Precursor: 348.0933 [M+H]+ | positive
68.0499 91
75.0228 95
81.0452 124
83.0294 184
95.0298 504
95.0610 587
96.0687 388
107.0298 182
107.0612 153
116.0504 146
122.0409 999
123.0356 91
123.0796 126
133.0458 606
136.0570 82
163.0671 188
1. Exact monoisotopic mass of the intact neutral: 347.0852
2. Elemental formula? C15H14FN5O2S
3. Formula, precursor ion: C15H15FN5O2S+
4. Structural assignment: Cc1cc(C)nc(NS(=O)(=O)c2cnn(-c3ccccc3F)c2)n1
5. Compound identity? N-(4,6-dimethylpyrimidin-2-yl)-1-(2-fluorophenyl)-1H-pyrazole-4-sulfonamide
6. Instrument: Bruker timsTOF Pro 2
7. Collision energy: 60 eV
8. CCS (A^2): 180.6
